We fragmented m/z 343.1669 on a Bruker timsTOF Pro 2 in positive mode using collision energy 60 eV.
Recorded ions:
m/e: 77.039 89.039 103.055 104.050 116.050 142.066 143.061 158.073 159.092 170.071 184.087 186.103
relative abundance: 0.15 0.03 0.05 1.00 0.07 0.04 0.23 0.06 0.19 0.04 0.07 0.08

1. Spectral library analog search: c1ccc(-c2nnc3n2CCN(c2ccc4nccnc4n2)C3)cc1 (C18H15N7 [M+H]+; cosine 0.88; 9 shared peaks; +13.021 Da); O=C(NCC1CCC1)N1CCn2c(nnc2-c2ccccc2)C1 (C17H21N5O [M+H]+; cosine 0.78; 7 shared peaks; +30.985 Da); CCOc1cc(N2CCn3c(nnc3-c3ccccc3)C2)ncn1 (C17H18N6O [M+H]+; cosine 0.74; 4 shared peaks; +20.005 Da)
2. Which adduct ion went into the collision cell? [M+H]+
3. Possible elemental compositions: C20H18N6 (+1.0 ppm), C9H20F6N6O (-1.9 ppm), C15H24FN4O2P (-7.2 ppm), C11H21F3N6O3 (-9.1 ppm), C9H24Cl2N10 (+9.9 ppm); 56 CHNOPSFCl formulas within 10 ppm
4. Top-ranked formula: C20H18N6
5. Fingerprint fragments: 77.039 = phenyl
6. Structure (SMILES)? Cc1ccc2ncnc(N3CCn4c(nnc4-c4ccccc4)C3)c2c1
